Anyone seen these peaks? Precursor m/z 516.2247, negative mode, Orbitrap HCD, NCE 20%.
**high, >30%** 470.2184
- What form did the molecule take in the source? [M+HCOO]-
- Give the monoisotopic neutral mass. 471.2270
- Candidate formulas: C27H29N5O3 (-1.2 ppm), C13H31F5N9O2P (+1.4 ppm), C18H36F2N5O3PS (+4.3 ppm), C18H35ClF5N3O3 (-4.7 ppm); 73 CHNOPSFCl formulas within 5 ppm
- Which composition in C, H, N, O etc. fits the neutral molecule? C27H29N5O3
- Formula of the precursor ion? C28H30N5O5-
- Can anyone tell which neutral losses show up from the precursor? CH2O2 (formic acid from the adduct) to 470.2184
- What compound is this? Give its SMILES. C=CC(=O)N1CCC(C2CCNc3c(C(N)=O)c(-c4ccc(Oc5ccccc5)cc4)nn32)CC1
- Library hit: Zanubrutinib
